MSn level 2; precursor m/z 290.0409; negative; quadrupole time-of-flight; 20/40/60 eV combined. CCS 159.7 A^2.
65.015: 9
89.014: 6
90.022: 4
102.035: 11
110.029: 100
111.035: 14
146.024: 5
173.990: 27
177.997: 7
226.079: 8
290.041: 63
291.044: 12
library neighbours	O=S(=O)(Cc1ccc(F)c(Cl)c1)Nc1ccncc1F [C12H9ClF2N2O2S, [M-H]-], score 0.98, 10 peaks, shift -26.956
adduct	[M-H]-
neutral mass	291.0478
candidate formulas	C13H10FN3O2S (+1.4 ppm), C6H13ClF2N5O2P (+6.3 ppm), C9H16ClF2NO3S (-8.8 ppm); 49 CHNOPSFCl formulas within 10 ppm
formula	C13H10FN3O2S
groups	nitrile; sulfonamide; benzene ring; pyridine; aryl fluoride
smiles	N#Cc1ccc(CS(=O)(=O)Nc2ccncc2F)cc1
